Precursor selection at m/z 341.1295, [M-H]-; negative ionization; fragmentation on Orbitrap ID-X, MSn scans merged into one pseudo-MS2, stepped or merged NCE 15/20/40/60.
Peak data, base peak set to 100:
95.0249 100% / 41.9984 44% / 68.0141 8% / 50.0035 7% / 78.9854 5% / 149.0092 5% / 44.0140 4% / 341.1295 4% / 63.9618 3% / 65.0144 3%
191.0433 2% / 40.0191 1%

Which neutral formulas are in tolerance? C15H23F4O2P (-1.2 ppm), C14H22N4O4S (+1.8 ppm), C9H20ClF5N6 (+2.8 ppm); 35 CHNOPSFCl formulas within 5 ppm
Based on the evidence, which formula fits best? C14H22N4O4S
Diagnostic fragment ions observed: 41.9984 = cyanate
Structural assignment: CN(CC(=O)NC1CCC(Oc2ncccn2)CC1)S(C)(=O)=O
